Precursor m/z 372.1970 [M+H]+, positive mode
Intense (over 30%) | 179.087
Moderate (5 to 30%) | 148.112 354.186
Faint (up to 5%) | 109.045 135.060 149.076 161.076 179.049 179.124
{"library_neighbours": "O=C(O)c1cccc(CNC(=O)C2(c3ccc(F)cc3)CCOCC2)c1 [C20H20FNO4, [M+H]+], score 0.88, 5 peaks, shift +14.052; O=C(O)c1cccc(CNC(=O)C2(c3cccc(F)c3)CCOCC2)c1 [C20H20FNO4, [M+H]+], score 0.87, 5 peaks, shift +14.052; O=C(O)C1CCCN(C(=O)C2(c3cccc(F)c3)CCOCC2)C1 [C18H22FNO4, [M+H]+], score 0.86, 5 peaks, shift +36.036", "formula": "C22H26FNO3", "smiles": "Cc1cc(C)cc(C(O)CNC(=O)C2(c3ccc(F)cc3)CCOCC2)c1", "instrument": "Orbitrap ID-X", "collision_energy": "NCE 20%"}
